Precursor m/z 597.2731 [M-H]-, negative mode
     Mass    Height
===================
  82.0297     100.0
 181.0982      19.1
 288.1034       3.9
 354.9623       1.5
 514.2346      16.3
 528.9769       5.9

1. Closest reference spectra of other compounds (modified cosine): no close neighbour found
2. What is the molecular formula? C31H39FN4O7
3. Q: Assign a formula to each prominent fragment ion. 181.0982 C9H13N2O2-; 82.0297 C4H4NO-
4. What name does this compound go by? Rupintrivir
5. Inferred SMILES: CCOC(=O)C=CC(CC1CCNC1=O)NC(=O)C(CC(=O)C(NC(=O)c1cc(C)on1)C(C)C)Cc1ccc(F)cc1
6. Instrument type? Orbitrap ID-X
7. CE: NCE 20%
